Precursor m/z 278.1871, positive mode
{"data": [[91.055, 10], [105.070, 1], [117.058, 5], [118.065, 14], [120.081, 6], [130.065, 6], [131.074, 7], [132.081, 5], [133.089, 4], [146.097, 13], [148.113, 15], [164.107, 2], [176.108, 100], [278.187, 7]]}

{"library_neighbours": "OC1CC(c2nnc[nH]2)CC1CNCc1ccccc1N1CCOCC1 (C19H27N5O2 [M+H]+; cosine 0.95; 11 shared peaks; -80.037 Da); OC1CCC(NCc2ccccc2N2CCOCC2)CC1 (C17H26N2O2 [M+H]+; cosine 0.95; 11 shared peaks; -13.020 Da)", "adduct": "[M+H]+", "candidate_formulas": "C8H23N9S (+0.4 ppm), C15H23N3O2 (+2.9 ppm), C14H28ClNO2 (-3.7 ppm), C8H20FN9O (+8.4 ppm); 8 CHNOPSFCl formulas within 10 ppm", "formula": "C15H23N3O2", "precursor_ion": "C15H24N3O2+", "fragments": "176.108 C11H14NO+; 148.113 C10H14N+; 146.097 C10H12N+; 131.074 C9H9N+; 130.065 C9H8N+; 120.081 C8H10N+; 118.065 C8H8N+; 91.055 C7H7+", "diagnostic_ions": "91.055 = benzyl/tropylium", "smiles": "CC(N)C(=O)N(C)Cc1ccccc1N1CCOCC1", "instrument": "Bruker timsTOF Pro 2", "collision_energy": "stepped 20/40/60 eV", "ccs": "160.5"}
